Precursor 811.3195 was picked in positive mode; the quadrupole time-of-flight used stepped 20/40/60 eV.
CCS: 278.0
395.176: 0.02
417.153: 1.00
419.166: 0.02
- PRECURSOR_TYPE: [2M+Na]+
- Neutral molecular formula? C21H22N4O4
- Peak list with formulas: 417.153 C21H22N4NaO4+
